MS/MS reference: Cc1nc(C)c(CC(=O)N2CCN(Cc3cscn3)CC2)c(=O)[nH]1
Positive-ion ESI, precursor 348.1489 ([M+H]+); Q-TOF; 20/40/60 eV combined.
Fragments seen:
major [> 30 %] | 137.0719 [C7H9N2O+], 165.0665 [C8H9N2O2+], 184.0907 [C8H14N3S+]
moderate [5–30 %] | 96.0451 [C5H6NO+], 98.0067 [C4H4NS+], 348.1490 [C16H22N5O2S+]
minor [≤ 5 %] | 70.9950, 85.0761 [C4H9N2+], 99.0919 [C5H11N2+], 141.0492 [C6H9N2S+]
CCS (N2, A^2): 178.0
